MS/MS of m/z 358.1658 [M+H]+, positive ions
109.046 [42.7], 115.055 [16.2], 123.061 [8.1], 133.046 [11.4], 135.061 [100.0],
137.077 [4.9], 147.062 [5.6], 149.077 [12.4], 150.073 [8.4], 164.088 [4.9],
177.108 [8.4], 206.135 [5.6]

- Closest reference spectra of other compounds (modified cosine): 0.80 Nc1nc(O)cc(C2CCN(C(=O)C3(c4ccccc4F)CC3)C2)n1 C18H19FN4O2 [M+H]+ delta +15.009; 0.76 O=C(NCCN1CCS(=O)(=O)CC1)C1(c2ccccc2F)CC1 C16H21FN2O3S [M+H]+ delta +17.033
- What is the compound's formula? C16H19F4N5
- Assign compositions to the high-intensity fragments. 135.061 C9H8F+; 115.055 C9H7+; 109.046 C7H6F+
- Are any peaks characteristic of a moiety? 109.046 = fluorobenzyl
- How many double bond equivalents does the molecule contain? 8
- Structure, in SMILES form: CC1(C)C(c2ccccc2F)CCN1Cc1nnnn1CC(F)(F)F
- Proper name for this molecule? 5-{[3-(2-fluorophenyl)-2,2-dimethylpyrrolidin-1-yl]methyl}-1-(2,2,2-trifluoroethyl)-1H-1,2,3,4-tetrazole
- Instrument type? Bruker timsTOF Pro 2
- Collision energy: 60 eV
- CCS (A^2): 177.9
